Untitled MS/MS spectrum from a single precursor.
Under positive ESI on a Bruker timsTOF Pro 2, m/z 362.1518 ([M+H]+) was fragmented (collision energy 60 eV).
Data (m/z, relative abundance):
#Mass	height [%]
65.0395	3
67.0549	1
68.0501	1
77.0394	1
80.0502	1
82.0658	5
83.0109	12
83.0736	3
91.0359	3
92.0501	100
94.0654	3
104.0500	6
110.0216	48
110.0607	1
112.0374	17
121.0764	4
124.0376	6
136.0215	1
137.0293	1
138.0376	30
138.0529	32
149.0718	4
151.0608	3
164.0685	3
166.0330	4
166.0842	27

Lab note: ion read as [M+H]+, so M = 362.1518 - 1.0073 = 361.1445 Da.
Taking C16H22F3N3OS from the 78 candidates at 10 ppm (+2.6 ppm error, RDBE 6).
Fragment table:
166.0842 C7H11F3N+, loss of C9H12N2OS
138.0529 C5H7F3N+, loss of C11H16N2OS
138.0376 C7H8NS+, loss of C9H15F3N2O
124.0376 C4H5F3N+, loss of C12H18N2OS
112.0374 C3H5F3N+, loss of C13H18N2OS
110.0216 C3H3F3N+, loss of C13H20N2OS
104.0500 C7H6N+, loss of C9H17F3N2OS
83.0109 C2H2F3+, loss of C14H21N3OS
82.0658 C5H8N+, loss of C11H15F3N2OS
ID: CSCc1cccnc1C(=O)N(C)C1CCN(CC(F)(F)F)CC1  FORMULA: C16H22F3N3OS
Some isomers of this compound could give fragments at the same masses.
